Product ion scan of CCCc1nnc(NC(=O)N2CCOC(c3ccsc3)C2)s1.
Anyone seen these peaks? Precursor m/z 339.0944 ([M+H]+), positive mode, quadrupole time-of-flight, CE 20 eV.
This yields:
abundant (>30%):
170.039,170.064,339.095
less abundant (5-30%):
196.044
CCS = 183.8
